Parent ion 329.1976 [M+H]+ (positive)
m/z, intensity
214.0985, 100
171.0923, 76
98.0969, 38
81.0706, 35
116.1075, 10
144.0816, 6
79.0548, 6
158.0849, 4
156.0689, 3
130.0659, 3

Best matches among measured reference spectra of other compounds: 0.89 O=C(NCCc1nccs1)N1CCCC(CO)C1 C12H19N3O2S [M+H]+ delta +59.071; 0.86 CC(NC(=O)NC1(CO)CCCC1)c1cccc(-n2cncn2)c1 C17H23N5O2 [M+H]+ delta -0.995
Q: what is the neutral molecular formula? C18H24N4O2
Report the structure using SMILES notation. N(CCc1ccc(-n2cccn2)cc1)C(=O)NCC1CCCC1O
Which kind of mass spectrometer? Bruker timsTOF Pro 2
CE: 40 eV
Collision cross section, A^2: 169.8
